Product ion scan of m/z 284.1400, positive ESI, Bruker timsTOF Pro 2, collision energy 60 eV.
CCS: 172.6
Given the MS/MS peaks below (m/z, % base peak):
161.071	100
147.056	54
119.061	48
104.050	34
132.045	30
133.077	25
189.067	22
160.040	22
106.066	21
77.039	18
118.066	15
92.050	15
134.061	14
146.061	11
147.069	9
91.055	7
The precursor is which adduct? [M+H]+. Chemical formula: C16H17N3O2. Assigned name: 1-cyano-N-(2-methyl-1-oxo-2,3-dihydro-1H-isoindol-4-yl)cyclopentane-1-carboxamide. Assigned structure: CN1Cc2c(NC(=O)C3(C#N)CCCC3)cccc2C1=O.
